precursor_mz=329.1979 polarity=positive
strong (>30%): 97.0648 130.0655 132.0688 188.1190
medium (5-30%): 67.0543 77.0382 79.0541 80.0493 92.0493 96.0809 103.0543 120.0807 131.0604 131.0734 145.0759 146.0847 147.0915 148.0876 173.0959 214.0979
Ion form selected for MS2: [M+H]+. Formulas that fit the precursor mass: C18H24N4O2 (+2.1 ppm), C13H25ClN8 (+4.7 ppm), C11H29FN6S2 (+8.3 ppm), C12H29ClN4O4 (+8.8 ppm), C11H29N4O5P (+9.3 ppm); 29 CHNOPSFCl formulas within 10 ppm. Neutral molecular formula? C18H24N4O2. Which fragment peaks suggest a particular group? 77.0382 = phenyl. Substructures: amide; primary amine; benzene ring; pyrazole. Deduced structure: C1CC(C(N)C(=O)Nc2cccc(-n3nc(C)cc3C)c2)CCO1. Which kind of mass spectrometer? Bruker timsTOF Pro 2. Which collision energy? 60 eV. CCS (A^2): 189.0.
